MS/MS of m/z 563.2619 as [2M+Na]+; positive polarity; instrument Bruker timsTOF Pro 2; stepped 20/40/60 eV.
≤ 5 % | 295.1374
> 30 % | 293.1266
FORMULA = C16H18N2O2
FRAGMENTS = 293.1266 C16H18N2NaO2+
